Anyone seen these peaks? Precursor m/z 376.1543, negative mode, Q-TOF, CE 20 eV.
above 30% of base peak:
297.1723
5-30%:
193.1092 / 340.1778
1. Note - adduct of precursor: [M+Cl]-
2. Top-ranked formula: C18H23N5O2
3. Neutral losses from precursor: ClH (hydrogen chloride) to 340.1778
4. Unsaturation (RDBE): 10
5. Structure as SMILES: NC(=O)N1CCCC(C(=O)Nc2ccnn2CCc2ccccc2)C1
